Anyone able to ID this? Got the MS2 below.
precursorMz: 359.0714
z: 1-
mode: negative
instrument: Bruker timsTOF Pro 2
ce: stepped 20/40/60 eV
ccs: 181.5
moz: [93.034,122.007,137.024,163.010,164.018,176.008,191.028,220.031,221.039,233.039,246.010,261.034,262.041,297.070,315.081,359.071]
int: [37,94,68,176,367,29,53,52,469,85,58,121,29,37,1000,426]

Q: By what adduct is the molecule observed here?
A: [M-H]-
Q: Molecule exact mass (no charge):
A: 360.0780
Q: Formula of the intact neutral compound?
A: C17H16N2O5S
Q: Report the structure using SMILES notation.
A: Cc1oc(CN(C)C(=O)c2ccc3c(c2)NC(=O)CS3)cc1C(=O)O
